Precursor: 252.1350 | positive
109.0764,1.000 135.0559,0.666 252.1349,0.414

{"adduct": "[M+H]+", "formula": "C12H17N3O3", "precursor_ion": "C12H18N3O3+", "groups": "alcohol; urea; pyridine", "smiles": "Cc1cc(NC(=O)NC2(CO)CCOC2)ccn1", "name": "3-[3-(hydroxymethyl)oxolan-3-yl]-1-(2-methylpyridin-4-yl)urea", "instrument": "Bruker timsTOF Pro 2", "collision_energy": "20 eV", "ccs": "157.4"}
